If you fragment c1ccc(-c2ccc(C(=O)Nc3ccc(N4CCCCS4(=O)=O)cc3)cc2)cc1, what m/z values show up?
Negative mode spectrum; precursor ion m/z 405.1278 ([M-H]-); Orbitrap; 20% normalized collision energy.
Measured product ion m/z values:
strong (>30%): 63.9618 [O2S-] 64.9696 [HO2S-] 339.1493 [C23H19N2O-] 341.1647 [C23H21N2O-] 405.1270 [C23H21N2O3S-]
medium (5-30%): 313.1333 [C21H17N2O-]
